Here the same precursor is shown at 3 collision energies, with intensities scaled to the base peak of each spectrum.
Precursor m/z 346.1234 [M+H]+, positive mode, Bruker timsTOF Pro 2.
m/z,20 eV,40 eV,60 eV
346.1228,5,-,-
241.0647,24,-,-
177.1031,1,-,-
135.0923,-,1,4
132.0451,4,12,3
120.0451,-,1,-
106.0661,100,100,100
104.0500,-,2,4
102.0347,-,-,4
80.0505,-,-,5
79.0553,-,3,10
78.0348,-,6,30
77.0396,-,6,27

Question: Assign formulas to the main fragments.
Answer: 241.0647 C10H13N2O3S+; 132.0451 C8H6NO+; 106.0661 C7H8N+; 78.0348 C5H4N+; 77.0396 C6H5+
Question: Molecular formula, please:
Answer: C17H19N3O3S
Question: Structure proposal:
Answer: CCN(C(C)c1cccnc1)S(=O)(=O)Cc1noc2ccccc12
